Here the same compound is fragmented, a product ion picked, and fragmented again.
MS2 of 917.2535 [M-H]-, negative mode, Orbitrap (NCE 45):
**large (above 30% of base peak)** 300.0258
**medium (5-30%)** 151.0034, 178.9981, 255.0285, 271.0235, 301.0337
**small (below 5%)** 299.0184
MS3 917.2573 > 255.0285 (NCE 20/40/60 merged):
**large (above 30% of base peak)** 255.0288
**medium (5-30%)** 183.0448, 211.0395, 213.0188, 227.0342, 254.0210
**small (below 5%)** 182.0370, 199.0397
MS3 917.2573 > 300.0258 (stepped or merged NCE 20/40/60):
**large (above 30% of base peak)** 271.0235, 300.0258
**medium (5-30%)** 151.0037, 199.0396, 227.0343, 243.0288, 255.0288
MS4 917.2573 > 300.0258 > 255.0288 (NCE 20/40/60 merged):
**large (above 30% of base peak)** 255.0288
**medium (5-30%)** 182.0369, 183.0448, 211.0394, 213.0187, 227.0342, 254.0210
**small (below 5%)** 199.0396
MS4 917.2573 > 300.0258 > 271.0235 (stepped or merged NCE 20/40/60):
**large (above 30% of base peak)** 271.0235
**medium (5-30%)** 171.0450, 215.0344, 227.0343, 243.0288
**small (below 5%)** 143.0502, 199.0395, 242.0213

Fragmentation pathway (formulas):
C39H49O25- -(C25H42O20)-> C14H7O5-
C39H49O25- -(C24H41O18)-> C15H8O7- -(CHO2)-> C14H7O5-
C39H49O25- -(C24H41O18)-> C15H8O7- -(CHO)-> C14H7O6-
- From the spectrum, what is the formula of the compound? C39H50O25
- Give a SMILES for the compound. O(c1c(-c2ccc(O)c(O)c2)oc2cc(O)cc(O)c2c1=O)C1OC(COC2OC(C)C(O)C(O)C2O)C(O)C(O)C1OC1OC(C)C(O)C(OC2OC(CO)C(O)C(O)C2O)C1O
- Taxa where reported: Monteverdia aquifolia
